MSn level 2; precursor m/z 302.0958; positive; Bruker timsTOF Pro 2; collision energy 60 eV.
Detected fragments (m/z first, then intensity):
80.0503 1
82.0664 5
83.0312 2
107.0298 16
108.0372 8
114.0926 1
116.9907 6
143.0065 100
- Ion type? [M+H]+
- What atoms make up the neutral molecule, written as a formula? C14H17ClFNO3
- Translate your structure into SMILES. COC1CC(CO)N(C(=O)Cc2ccc(F)cc2Cl)C1
- Identify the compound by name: 2-(2-chloro-4-fluorophenyl)-1-[(2S,4S)-2-(hydroxymethyl)-4-methoxypyrrolidin-1-yl]ethan-1-one
